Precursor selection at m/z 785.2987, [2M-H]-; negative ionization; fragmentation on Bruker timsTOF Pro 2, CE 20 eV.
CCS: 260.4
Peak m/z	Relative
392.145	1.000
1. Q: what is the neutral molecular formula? C17H18F3N7O
